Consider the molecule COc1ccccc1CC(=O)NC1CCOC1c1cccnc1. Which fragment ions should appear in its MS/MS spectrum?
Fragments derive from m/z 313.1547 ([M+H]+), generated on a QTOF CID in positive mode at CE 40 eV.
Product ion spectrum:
**w (<5%)** 80.0495 94.0651 103.0543 106.0656
**m (5-30%)** 93.0700 118.0655 120.0809 130.0658 131.0495 147.0925
**s (>30%)** 91.0544 121.0654 135.0922 148.0764 165.1028
